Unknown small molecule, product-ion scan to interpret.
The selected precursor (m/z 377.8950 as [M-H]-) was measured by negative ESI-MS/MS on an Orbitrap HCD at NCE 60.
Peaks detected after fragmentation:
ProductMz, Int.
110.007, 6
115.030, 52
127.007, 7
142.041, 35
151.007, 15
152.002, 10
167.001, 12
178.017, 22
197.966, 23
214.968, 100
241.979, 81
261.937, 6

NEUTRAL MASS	378.9022
PRECURSOR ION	C8H7Cl3N3O4S2-
FRAGMENTS	241.979 C8H5ClN3O2S-, 214.968 C7H4ClN2O2S-, 110.007 C5H4NS-
FORMULA	C8H8Cl3N3O4S2
RDBE	5
CLASS	Benzothiadiazines
GROUPS	aniline nitrogen, sulfonamide, benzene ring, aryl chloride
SMILES	NS(=O)(=O)c1cc2c(cc1Cl)NC(C(Cl)Cl)NS2(=O)=O
